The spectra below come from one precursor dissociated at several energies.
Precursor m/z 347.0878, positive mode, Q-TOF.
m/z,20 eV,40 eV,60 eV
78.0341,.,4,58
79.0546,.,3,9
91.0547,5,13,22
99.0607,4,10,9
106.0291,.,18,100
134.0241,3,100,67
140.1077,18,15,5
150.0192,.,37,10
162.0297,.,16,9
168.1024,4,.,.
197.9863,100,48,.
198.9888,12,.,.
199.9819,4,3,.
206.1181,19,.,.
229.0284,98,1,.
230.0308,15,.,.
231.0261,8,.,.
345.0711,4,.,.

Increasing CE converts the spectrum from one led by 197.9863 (C7H4NO4S+) to one led by 106.0291 (C6H4NO+).
- PRECURSOR_TYPE: [M+H]+
- Interpreted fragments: 229.0284 C8H9N2O4S+; 197.9863 C7H4NO4S+; 134.0241 C7H4NO2+; 106.0291 C6H4NO+; 99.0607 C6H8F+
- Chemical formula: C14H16F2N2O4S
- Any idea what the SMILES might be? CN(C1CCC(F)(F)CC1)S(=O)(=O)c1ccc2[nH]c(=O)oc2c1
